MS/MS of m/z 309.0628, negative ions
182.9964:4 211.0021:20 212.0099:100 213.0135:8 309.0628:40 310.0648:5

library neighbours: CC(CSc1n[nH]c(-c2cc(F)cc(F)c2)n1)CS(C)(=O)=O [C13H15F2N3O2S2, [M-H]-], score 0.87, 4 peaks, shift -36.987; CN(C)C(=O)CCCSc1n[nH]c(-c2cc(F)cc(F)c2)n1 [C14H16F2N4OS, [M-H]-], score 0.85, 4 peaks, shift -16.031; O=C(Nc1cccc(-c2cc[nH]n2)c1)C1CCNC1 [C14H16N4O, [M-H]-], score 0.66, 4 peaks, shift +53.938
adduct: [M-H]-
candidate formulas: C13H18ClF2O2P (-0.1 ppm), C13H12F2N4OS (+0.3 ppm), C10H11ClN8O2 (+2.3 ppm), C12H19FO4S2 (-2.6 ppm); 65 CHNOPSFCl formulas within 10 ppm
formula: C13H12F2N4OS
groups: lactam, thioether, benzene ring, aryl fluoride
smiles: CN1CCC(Sc2n[nH]c(-c3cc(F)cc(F)c3)n2)C1=O
instrument: Bruker timsTOF Pro 2
collision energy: 20 eV
ccs: 167.6
